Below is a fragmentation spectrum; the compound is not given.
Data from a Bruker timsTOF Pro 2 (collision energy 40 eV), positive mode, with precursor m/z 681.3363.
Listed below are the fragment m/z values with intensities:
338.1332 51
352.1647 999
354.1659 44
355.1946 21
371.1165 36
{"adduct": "[2M+Na]+", "neutral_mass": "329.1739", "precursor_ion": "C36H46N6NaO6+", "formula": "C18H23N3O3", "rdbe": "9", "groups": "amide, alcohol, benzene ring, pyrrolidine, pyrazole", "smiles": "Cn1cc(C2CN(C(=O)CCOc3ccccc3)CC2CO)cn1"}
